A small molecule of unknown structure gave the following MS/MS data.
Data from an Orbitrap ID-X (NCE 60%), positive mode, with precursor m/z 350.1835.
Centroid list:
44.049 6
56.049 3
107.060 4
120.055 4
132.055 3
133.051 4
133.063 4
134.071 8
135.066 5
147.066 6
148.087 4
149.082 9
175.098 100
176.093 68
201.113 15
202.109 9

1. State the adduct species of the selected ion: [M+H]+
2. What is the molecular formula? C17H19N9
3. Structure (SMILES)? Cc1cc2c(N3CCN(c4ncnc5c4ncn5C)CC3)nccn2n1
